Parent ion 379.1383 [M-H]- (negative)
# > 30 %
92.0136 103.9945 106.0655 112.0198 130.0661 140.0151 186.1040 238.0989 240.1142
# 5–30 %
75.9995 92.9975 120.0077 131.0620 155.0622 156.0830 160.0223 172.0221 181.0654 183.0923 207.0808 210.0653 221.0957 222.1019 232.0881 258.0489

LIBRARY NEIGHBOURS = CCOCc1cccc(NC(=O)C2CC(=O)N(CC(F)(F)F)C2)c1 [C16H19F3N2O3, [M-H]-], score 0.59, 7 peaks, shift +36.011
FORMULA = C18H19F3N4O2
FRAGMENTS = 240.1142 C14H14N3O-, 238.0989 C14H12N3O-, 186.1040 C11H12N3-, 103.9945 C3F2NO-, 92.0136 C5H2NO-
SMILES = Cc1ccc(-n2nc(C)cc2NC(=O)C2CC(=O)N(CC(F)(F)F)C2)cc1
NAME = N-[3-methyl-1-(4-methylphenyl)-1H-pyrazol-5-yl]-5-oxo-1-(2,2,2-trifluoroethyl)pyrrolidine-3-carboxamide
INSTRUMENT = Bruker timsTOF Pro 2
COLLISION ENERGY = 60 eV
CCS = 202.1
